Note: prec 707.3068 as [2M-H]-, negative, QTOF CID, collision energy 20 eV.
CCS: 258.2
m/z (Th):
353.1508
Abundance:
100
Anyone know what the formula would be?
C20H22N2O4
Determine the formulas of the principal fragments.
353.1508 C20H21N2O4-
